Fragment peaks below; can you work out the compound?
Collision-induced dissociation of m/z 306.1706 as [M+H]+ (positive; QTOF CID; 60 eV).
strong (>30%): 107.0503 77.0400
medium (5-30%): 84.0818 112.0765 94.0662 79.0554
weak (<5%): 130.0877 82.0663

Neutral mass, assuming [M+H]+: 306.1706 - 1.0073 = 305.1633 Da.
Even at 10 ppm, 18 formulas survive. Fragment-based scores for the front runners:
C10H23N7O2S -0.2 ppm, 100%
C17H23NO4 +2.0 ppm, 100%
C11H24N5O3P +5.4 ppm, 100%
C15H20FN5O -6.1 ppm, 100%
Same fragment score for C17H23NO4 and C10H23N7O2S; reported formula C17H23NO4 (error +2.0 ppm, RDBE 7).
Fragment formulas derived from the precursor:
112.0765 C6H10NO+, loss of C11H14O3
107.0503 C7H7O+, loss of C10H17NO3
94.0662 C6H8N+, loss of C11H16O4
84.0818 C5H10N+, loss of C12H14O4; tetrahydropyridinium (piperidine type)
79.0554 C6H7+, loss of C11H17NO4
77.0400 C6H5+, loss of C11H19NO4; phenyl
These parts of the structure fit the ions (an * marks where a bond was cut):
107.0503 *Cc1cccc(O*)c1
84.0818 *C1CCN(*)CC1
79.0554 *c1cccc(*)c1
77.0400 *c1cccc(*)c1
So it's CC(C)Oc1cccc(CC(=O)N2CCC(C(=O)O)CC2)c1, which fits C17H23NO4.
